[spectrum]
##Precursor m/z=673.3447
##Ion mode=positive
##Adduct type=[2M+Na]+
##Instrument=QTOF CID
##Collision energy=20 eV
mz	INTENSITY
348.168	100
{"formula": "C19H23N3O2", "fragments": "348.168 C19H23N3NaO2+"}
